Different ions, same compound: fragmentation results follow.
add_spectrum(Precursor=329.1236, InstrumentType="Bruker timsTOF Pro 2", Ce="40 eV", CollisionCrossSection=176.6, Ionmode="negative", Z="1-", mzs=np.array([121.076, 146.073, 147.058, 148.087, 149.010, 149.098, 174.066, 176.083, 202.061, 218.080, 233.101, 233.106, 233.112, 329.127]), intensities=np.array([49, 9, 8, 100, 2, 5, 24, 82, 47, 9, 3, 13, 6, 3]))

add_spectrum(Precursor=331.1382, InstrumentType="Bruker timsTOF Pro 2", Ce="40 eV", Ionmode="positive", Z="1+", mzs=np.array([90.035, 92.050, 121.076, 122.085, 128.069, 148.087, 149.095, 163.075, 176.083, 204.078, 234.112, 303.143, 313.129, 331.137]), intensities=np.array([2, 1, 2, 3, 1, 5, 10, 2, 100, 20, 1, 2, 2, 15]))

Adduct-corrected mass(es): 330.1309 from 329.1236 as [M-H]-, 330.1309 from 331.1382 as [M+H]+.
1. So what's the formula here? C14H17F3N4O2
2. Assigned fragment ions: from the [M+H]+ precursor, 204.078 C10H10N3O2+, 148.087 C8H10N3+
3. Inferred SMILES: c12cc(=O)[nH]n1c(C)c(CC(=O)N(C)CCC(F)(F)F)c(C)n2
